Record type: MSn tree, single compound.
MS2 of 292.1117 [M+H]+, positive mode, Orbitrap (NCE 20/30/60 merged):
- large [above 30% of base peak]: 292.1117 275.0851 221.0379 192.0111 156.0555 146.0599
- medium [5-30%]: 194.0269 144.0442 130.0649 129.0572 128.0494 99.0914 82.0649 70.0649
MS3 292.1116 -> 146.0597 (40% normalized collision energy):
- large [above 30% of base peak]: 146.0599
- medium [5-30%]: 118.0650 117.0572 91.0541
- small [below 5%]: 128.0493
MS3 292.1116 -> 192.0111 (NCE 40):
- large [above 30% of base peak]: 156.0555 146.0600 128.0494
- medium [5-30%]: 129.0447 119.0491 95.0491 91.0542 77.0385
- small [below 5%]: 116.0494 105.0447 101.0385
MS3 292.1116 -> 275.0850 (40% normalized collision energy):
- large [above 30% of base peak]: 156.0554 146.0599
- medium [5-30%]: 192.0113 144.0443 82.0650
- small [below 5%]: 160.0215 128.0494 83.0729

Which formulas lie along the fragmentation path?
C14H18N3O2S+ -(C5H12N2)-> C9H6NO2S+
C14H18N3O2S+ -(H3N)-> C14H15N2O2S+
formula: C14H17N3O2S
smiles: NC1CCN(S(=O)(=O)c2cccc3cnccc23)CC1
